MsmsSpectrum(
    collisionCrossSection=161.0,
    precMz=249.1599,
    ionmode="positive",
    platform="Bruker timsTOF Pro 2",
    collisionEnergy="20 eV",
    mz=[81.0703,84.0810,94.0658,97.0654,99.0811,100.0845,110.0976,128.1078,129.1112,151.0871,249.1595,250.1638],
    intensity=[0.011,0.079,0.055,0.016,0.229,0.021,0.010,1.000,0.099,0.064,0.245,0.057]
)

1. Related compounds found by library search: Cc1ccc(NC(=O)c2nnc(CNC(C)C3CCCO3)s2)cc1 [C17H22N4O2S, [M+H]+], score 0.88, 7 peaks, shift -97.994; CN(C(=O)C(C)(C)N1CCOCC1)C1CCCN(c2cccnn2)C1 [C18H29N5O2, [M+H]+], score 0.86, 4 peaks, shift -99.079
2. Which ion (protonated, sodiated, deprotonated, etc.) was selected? [M+H]+
3. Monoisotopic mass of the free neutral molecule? 248.1525
4. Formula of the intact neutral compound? C14H20N2O2
5. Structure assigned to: 2-{[1-(oxolan-2-yl)ethyl]amino}-N-phenylacetamide
6. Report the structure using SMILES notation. CC(NCC(=O)Nc1ccccc1)C1CCCO1
